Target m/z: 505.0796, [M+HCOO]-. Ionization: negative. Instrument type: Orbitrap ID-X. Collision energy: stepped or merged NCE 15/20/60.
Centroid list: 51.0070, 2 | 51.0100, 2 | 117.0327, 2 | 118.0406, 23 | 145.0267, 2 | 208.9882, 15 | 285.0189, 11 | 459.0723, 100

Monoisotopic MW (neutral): 460.0817. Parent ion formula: C22H16F3N4O5S-. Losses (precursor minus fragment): CH2O2 (formic acid from the adduct) to 459.0723. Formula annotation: C21H15F3N4O3S. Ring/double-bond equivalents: 15. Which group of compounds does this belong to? Trifluoromethylbenzenes. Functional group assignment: amide; benzene ring; pyridine; pyrazole; trifluoromethyl. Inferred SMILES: O=C(NCc1ccc(S(=O)(=O)c2cccc(C(F)(F)F)c2)cc1)c1cnc2[nH]ncc2c1.
